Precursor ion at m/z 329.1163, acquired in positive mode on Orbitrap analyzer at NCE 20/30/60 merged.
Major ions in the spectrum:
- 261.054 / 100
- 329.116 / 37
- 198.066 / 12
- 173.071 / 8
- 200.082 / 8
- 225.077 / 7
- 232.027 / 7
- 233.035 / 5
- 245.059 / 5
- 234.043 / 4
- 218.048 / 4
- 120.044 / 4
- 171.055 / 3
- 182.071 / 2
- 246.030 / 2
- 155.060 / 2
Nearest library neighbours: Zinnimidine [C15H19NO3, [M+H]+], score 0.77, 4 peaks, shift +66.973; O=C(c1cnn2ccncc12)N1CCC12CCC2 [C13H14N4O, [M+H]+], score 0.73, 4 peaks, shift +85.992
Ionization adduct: [M+H]+
So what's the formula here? C17H17ClN4O
Elemental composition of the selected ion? C17H18ClN4O+
Ring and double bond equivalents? 11
Can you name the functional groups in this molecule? lactam; aniline nitrogen; benzene ring; pyrimidine; aryl chloride
Annotated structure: CN1C(=O)c2ccccc2N(C2CCCC2)c2nc(Cl)ncc21
Library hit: 2-chloro-11-cyclopentyl-5-methyl-5H-benzo[e]pyrimido[5,4-b][1,4]diazepin-6(11H)-one
